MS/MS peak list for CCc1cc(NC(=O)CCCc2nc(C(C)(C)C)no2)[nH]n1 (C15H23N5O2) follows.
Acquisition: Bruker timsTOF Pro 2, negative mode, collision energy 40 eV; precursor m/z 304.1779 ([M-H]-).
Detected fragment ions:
#Ion m/z | I(rel) %
110.073 | 100
136.052 | 5
152.083 | 2
164.083 | 8
